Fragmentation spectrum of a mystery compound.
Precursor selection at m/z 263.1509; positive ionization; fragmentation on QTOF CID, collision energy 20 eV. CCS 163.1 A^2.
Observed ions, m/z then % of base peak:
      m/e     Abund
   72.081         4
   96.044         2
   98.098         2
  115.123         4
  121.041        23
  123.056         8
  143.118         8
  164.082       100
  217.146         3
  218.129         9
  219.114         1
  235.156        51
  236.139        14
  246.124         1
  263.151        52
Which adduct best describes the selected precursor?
[M+H]+
Based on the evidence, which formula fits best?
C13H18N4O2
Output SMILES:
CCCC1C(=O)NCCN1C(=O)c1cncnc1C
